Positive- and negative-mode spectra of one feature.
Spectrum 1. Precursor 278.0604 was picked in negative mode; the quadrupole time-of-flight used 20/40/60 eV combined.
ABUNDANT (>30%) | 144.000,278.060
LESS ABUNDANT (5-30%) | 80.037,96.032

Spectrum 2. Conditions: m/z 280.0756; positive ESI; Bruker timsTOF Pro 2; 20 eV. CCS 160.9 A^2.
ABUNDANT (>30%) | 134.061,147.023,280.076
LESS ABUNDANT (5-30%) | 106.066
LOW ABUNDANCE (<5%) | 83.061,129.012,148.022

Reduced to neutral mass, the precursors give 279.0677 from 278.0604 as [M-H]-, 279.0683 from 280.0756 as [M+H]+.
- What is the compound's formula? C12H13N3O3S
- Assign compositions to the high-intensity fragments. from the [M+H]+ precursor, 134.061 C8H8NO+; 106.066 C7H8N+; 83.061 C4H7N2+
- What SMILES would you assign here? Cc1[nH]ncc1S(=O)(=O)N1CCOc2ccccc21
